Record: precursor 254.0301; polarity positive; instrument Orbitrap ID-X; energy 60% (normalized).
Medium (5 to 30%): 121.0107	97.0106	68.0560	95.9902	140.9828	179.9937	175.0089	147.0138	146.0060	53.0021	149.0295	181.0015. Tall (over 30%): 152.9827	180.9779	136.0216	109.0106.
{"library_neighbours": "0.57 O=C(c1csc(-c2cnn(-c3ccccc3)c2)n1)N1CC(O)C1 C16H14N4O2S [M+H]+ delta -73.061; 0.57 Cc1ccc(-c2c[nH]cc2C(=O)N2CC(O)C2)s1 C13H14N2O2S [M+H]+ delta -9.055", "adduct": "[M+H]+", "formula": "C11H11NO2S2", "precursor_ion": "C11H12NO2S2+", "fragments": "180.9779 C8H5OS2+; 109.0106 C6H5S+; 95.9902 C4H2NS+", "groups": "ester, thiophene", "smiles": "c1sc(N)c(C(=O)OCC)c1-c1cccs1"}
